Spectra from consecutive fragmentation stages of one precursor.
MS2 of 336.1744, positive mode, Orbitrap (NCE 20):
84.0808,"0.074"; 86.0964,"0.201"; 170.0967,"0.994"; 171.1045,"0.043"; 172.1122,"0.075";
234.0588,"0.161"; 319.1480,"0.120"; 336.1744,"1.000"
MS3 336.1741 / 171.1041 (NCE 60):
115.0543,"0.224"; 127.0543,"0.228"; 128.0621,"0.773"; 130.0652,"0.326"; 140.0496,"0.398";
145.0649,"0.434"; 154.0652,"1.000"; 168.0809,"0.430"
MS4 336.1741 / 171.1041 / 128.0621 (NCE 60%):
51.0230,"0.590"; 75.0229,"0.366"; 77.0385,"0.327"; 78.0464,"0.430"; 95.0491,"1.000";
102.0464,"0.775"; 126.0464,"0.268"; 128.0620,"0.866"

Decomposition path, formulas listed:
C17H26N3O2S+, minus C5H13N2O2S gives C12H13N+, minus C2H5N gives C10H8+
Question: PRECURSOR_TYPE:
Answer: [M+H]+
Question: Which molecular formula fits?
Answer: C17H25N3O2S
Question: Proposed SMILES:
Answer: C(CCCCN)NS(=O)(=O)c1cccc2c(N(C)C)cccc12
Question: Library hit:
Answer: Dansylcadaverine
